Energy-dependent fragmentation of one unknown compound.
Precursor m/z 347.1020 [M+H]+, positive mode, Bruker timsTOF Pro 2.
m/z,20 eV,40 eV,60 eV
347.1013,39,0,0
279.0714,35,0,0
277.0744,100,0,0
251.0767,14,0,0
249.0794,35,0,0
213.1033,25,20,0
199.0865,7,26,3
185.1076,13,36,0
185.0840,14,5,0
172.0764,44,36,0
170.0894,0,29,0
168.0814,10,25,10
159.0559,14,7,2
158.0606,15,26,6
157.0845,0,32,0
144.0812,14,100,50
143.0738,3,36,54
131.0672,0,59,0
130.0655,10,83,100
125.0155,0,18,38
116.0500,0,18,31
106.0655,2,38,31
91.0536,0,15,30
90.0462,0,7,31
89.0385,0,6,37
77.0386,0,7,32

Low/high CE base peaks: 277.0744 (C14H14ClN2O2+) / 130.0655 (C9H8N+).
- Chemical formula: C15H15ClN6O2
- Any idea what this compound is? 3-(5-chloro-3-methyl-1,2-oxazol-4-yl)-N-{3-[(2H-1,2,3,4-tetrazol-5-yl)methyl]phenyl}propanamide
- Any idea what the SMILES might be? Cc1noc(Cl)c1CCC(=O)Nc1cccc(Cc2nn[nH]n2)c1
